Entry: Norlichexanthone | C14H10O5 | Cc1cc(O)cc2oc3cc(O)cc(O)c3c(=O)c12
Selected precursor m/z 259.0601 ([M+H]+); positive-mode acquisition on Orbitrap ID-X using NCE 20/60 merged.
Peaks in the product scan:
tall: 259.0602 [C14H11O5+]
medium: 68.9970, 151.0390, 185.0599 [C12H9O2+], 213.0549 [C13H9O3+], 216.0421 [C12H8O4+], 244.0369 [C13H8O5+]
short: 191.0704
